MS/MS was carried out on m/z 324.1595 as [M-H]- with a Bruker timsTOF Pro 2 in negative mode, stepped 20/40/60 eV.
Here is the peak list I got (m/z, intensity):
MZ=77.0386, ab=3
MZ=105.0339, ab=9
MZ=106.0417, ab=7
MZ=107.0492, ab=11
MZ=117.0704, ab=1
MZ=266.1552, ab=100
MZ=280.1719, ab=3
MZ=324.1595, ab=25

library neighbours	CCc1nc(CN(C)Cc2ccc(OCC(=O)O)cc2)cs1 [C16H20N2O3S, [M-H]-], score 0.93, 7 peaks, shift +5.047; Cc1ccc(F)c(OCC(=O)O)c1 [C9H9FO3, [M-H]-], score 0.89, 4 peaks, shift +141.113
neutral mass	325.1678
formula	C20H23NO3
groups	carboxylic acid, tertiary amine, benzene ring
smiles	CN(Cc1ccc(OCC(=O)O)cc1)CC1CC1c1ccccc1
